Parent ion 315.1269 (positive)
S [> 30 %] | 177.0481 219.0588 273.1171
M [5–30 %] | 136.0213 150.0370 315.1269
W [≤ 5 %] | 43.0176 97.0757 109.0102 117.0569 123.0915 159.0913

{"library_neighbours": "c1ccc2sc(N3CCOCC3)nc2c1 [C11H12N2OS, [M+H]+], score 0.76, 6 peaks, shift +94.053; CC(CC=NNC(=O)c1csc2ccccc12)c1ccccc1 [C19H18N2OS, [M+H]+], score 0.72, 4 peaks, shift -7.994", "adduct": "[M+H]+", "neutral_mass": "314.1201", "candidate_formulas": "C16H18N4OS (-1.6 ppm), C16H24ClO2P (-2.0 ppm), C15H22O5S (+2.6 ppm); 20 CHNOPSFCl formulas within 5 ppm", "formula": "C16H18N4OS", "neutral_losses": "C2H2O (ketene) to 273.1171", "smiles": "c1(C)cc(C)nn1CCN(C(C)=O)c1nc2ccccc2s1", "instrument": "Orbitrap ID-X", "collision_energy": "NCE 20/30/60 merged"}
